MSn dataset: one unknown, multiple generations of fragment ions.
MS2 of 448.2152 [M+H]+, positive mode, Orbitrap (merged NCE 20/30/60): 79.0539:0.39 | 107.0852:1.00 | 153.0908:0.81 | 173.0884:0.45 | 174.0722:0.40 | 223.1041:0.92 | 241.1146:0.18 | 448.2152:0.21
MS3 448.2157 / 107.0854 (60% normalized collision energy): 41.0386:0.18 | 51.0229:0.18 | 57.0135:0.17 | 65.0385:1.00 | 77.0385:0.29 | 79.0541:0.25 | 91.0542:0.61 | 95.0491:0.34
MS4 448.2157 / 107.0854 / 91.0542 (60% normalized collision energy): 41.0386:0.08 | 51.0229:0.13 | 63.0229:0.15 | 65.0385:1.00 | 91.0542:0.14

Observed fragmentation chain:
C22H28F2N5O3+, minus C14H17F2N5O3 gives C8H11+, minus CH4 gives C7H7+
Q: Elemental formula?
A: C22H27F2N5O3
Q: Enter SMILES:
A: CC(F)(F)c1ccc(Cn2cc(CCNC(=O)C34CCC(C(=O)O)(CC3)CC4)nn2)nc1
